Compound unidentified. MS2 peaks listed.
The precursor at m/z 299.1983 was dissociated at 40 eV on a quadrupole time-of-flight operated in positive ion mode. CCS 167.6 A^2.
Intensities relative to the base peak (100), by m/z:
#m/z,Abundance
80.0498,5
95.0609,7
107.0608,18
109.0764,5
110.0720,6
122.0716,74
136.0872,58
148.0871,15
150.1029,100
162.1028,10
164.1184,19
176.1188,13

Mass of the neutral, [M+H]+ basis: 299.1983 - 1.0073 = 298.1910 Da
10 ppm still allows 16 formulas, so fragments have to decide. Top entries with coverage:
C16H22N6 +1.4 ppm, 100%
C13H23FN6O -2.4 ppm, 100%
C15H27ClN4 -4.7 ppm, 88%
C15H26N2O4 +5.9 ppm, 11%
C13H26N6S -9.9 ppm, 100%
Tie-break: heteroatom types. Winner C16H22N6 (+1.4 ppm, RDBE 9); runner-up C13H26N6S needs more element kinds.
Explained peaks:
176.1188 C10H14N3+, loss of C6H9N3
164.1184 C9H14N3+, loss of C7H9N3
162.1028 C9H12N3+, loss of C7H11N3
150.1029 C8H12N3+, loss of C8H11N3
148.0871 C8H10N3+, loss of C8H13N3
136.0872 C7H10N3+, loss of C9H13N3
122.0716 C6H8N3+, loss of C10H15N3
107.0608 C6H7N2+, loss of C10H16N4
95.0609 C5H7N2+, loss of C11H16N4
Each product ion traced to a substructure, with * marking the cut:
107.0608 *c1nc(C)cnc1C
95.0609 *c1ccc(C)nn1
Spectrum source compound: Cc1ccc(N2CCCN(c3nc(C)cnc3C)CC2)nn1, C16H22N6.
